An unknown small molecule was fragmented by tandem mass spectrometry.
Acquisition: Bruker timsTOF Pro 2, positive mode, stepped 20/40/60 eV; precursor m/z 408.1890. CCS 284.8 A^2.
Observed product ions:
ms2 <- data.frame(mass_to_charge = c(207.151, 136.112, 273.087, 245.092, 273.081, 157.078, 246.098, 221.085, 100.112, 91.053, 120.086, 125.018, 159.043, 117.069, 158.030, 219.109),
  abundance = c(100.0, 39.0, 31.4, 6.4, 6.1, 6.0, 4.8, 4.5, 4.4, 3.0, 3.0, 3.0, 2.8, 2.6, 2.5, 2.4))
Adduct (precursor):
[M+H]+
Ion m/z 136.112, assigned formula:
C9H14N+
m/z 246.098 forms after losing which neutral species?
C10H12NO
Elemental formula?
C21H24F3N3O2
rdbe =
10
Which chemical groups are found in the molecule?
amide, urea, benzene ring, trifluoromethyl
In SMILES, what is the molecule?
Cc1cc(C)c(NC(=O)CN(C)C(=O)NCc2cccc(C(F)(F)F)c2)c(C)c1
